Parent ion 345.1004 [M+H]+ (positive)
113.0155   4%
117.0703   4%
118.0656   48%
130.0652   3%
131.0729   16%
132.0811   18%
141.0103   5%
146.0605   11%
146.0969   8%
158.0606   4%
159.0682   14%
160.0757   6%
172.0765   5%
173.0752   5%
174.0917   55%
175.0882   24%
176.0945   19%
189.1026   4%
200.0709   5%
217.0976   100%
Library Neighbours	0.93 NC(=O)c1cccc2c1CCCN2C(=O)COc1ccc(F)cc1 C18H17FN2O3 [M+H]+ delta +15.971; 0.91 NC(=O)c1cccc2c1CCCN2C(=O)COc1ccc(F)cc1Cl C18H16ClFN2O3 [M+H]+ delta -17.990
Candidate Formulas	C18H17ClN2O3 (+1.0 ppm), C13H22F2O4S2 (+1.1 ppm), C12H18F2O9 (+3.6 ppm), C13H14F6N2O2 (-8.2 ppm); 90 CHNOPSFCl formulas within 10 ppm
Formula	C18H17ClN2O3
Smiles	NC(=O)c1cccc2c1CCCN2C(=O)COc1ccccc1Cl
Instrument	Bruker timsTOF Pro 2
Collision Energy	40 eV
Ccs	179.6
